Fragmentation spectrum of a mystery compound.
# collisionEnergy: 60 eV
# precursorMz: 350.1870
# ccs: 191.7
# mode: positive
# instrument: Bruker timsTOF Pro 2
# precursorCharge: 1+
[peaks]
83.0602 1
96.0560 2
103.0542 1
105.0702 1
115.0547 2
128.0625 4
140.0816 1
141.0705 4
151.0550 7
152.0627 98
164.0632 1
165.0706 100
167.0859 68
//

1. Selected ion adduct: [M+H]+
2. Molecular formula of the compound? C21H23N3O2
3. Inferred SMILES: COCCn1cc(NC(=O)CC(c2ccccc2)c2ccccc2)cn1
4. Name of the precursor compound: N-[1-(2-methoxyethyl)-1H-pyrazol-4-yl]-3,3-diphenylpropanamide
